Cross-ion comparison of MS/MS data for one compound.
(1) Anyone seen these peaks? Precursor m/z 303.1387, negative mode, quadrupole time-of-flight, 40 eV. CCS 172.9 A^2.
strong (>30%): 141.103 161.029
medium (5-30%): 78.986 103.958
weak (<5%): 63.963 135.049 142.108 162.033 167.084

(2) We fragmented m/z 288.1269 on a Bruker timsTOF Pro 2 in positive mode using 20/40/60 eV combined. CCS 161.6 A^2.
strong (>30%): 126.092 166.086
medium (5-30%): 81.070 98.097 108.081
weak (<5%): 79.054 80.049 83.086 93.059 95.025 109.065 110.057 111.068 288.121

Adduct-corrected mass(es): 304.1460 from 303.1387 as [M-H]-, 304.1462 from 288.1269 as [M+H-NH3]+.
Formula	C13H24N2O4S
Fragments	from the [M+H-NH3]+ precursor, 166.086 C9H12NO2+; 126.092 C7H12NO+; 108.081 C7H10N+; 98.097 C6H12N+; 81.070 C6H9+
Smiles	CC(C)CS(=O)(=O)CC(=O)N1CC(C(N)=O)CCC1C
